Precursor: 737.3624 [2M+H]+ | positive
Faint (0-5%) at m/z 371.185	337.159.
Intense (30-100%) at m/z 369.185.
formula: C18H28N2O4S
precursor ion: C36H57N4O8S2+
instrument: Bruker timsTOF Pro 2
collision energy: 20 eV
ccs: 272.2
